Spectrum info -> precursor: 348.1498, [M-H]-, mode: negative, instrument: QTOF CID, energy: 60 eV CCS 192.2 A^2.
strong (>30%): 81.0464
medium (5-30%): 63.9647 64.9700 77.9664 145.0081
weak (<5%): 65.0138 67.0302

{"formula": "C16H23N5O2S", "smiles": "Cn1cc(S(=O)(=O)NCCN2CCN(c3ccccc3)CC2)cn1", "name": "1-methyl-N-[2-(4-phenylpiperazin-1-yl)ethyl]-1H-pyrazole-4-sulfonamide"}
